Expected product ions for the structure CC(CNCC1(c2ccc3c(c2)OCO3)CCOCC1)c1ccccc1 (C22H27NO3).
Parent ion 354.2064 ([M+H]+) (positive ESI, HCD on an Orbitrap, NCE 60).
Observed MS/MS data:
- (173.0596, 24) <C11H9O2+>
- (145.0645, 30) <C10H9O+>
- (143.0852, 33) <C11H11+>
- (135.0437, 77) <C8H7O2+>
- (128.0617, 38) <C10H8+>
- (117.0696, 25) <C9H9+>
- (115.0539, 53) <C9H7+>
- (91.0539, 100) <C7H7+>
